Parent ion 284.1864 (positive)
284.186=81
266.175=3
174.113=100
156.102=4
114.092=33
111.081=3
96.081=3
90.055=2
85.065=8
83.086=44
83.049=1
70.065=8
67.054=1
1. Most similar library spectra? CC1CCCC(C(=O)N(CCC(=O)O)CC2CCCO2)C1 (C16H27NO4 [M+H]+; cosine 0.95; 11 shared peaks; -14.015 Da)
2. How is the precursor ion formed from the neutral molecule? [M+H]+
3. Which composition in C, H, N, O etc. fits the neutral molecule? C15H25NO4
4. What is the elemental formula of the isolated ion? C15H26NO4+
5. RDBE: 4
6. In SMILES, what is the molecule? O=C(O)CCN(CC1CCCO1)C(=O)C1CCCCC1
7. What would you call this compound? 3-{1-cyclohexyl-N-[(oxolan-2-yl)methyl]formamido}propanoic acid
8. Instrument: Bruker timsTOF Pro 2
9. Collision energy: 20/40/60 eV combined
10. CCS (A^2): 166.8
